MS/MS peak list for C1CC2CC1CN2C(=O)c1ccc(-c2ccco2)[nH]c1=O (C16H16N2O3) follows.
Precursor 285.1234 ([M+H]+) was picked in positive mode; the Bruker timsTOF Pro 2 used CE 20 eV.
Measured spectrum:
98.096 7 C6H12N+
187.050 5 C10H7N2O2+
188.035 100 C10H6NO3+
217.062 3 C11H9N2O3+
259.021 33
267.113 3 C16H15N2O2+
285.124 98 C16H17N2O3+
Ion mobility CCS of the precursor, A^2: 163.4
